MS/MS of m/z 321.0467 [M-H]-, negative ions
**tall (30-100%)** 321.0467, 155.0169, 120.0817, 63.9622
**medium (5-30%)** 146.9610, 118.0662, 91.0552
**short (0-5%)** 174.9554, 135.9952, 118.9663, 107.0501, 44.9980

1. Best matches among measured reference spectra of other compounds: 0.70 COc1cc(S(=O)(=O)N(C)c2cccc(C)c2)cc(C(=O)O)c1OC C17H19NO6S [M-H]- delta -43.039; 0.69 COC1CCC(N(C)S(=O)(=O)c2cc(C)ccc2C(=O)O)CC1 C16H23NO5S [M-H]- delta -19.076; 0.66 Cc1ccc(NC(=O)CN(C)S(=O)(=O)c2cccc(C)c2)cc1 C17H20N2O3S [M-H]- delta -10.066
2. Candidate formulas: C21H7FN2O (-0.8 ppm), C15H15ClN2O2S (-0.9 ppm), C11H13F3N4S2 (+1.9 ppm), C12H10N4O7 (-3.0 ppm), C12H16ClFN2O3S (-4.5 ppm); 47 CHNOPSFCl formulas within 5 ppm
3. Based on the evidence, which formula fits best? C15H15ClN2O2S
4. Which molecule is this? (E)-4-chloro-N-methyl-N'-tosylbenzimidamide
5. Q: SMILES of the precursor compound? CN=C(NS(=O)(=O)c1ccc(C)cc1)c1ccc(Cl)cc1
6. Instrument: Orbitrap ID-X, MSn scans merged into one pseudo-MS2
7. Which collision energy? merged NCE 20/30/40/45/60
